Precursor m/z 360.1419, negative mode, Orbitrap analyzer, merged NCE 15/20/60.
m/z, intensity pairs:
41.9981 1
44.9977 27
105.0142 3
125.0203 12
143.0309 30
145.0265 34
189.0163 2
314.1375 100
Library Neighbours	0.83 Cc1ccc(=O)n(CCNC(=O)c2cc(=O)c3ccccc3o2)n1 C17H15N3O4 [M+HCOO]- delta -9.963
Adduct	[M+HCOO]-
Neutral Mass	315.1446
Candidate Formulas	C13H27ClFNO2S (+0.6 ppm), C10H22FN3O7 (-1.5 ppm), C16H20F3NO2 (-2.9 ppm); 19 CHNOPSFCl formulas within 5 ppm
Formula	C16H20F3NO2
Fragments	314.1375 C16H19F3NO2-; 145.0265 C7H4F3-; 125.0203 C7H3F2-; 105.0142 C7H2F-
Smiles	CC(C)(NC(=O)c1ccc(C(F)F)c(F)c1)C1CCOCC1
